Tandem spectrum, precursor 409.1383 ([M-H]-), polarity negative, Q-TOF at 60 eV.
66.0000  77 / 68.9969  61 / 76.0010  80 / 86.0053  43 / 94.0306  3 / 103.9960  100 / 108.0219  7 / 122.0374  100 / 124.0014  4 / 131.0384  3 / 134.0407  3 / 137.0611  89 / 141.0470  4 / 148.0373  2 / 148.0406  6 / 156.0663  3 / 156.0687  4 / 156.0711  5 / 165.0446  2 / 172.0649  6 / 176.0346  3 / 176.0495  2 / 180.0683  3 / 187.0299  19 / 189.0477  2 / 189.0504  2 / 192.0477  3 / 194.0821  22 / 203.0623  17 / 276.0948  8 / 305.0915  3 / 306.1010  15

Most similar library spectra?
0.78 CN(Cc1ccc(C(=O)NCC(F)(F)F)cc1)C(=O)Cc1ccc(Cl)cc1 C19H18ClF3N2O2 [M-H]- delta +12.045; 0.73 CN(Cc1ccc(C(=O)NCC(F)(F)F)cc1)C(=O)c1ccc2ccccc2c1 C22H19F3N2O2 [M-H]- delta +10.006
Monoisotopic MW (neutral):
410.1453
Which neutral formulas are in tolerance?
C20H21F3N2O4 (+0.6 ppm), C11H24F2N4O10 (-1.2 ppm), C10H25ClF2N8O3S (+7.0 ppm), C13H21ClF6N6 (+8.6 ppm); 179 CHNOPSFCl formulas within 10 ppm
What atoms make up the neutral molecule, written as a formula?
C20H21F3N2O4
Main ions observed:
137.0611 C8H9O2-, 122.0374 C7H6O2-, 86.0053 C3HFNO-, 76.0010 C2F2N-, 68.9969 CF3-
Sum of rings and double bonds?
10
Structure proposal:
COc1cc(OC)cc(C(=O)N(C)Cc2ccc(C(=O)NCC(F)(F)F)cc2)c1
